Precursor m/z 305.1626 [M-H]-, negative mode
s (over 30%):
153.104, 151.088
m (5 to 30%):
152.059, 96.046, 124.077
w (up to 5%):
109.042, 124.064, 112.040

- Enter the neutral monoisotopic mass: 306.1692
- Which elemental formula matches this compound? C15H22N4O3
- Functional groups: lactam; urea; piperidine
- Output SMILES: CCc1onc(C)c1NC(=O)N1CCCC2C(=O)N(C)CC21
- Which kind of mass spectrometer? Bruker timsTOF Pro 2
- Energy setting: 40 eV
- Collision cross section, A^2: 176.0
